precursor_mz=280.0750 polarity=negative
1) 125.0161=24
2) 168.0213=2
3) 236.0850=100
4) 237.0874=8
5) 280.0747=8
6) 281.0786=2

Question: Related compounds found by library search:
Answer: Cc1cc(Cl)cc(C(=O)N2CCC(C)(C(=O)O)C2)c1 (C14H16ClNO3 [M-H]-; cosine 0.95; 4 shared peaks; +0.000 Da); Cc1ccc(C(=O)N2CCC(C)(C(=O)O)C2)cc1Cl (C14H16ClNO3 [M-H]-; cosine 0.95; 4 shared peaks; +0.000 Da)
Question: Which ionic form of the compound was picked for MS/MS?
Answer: [M-H]-
Question: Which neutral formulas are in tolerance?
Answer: C7H16ClN7OS (-1.0 ppm), C14H16ClNO3 (+1.4 ppm), C10H17FNO5P (-2.0 ppm), C20H11NO (-6.4 ppm); 32 CHNOPSFCl formulas within 10 ppm
Question: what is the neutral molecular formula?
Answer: C14H16ClNO3
Question: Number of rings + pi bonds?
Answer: 7
Question: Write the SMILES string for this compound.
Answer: Cc1cc(Cl)ccc1C(=O)N1CCCC1CC(=O)O
Question: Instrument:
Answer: Bruker timsTOF Pro 2
Question: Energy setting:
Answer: stepped 20/40/60 eV
Question: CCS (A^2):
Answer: 176.7
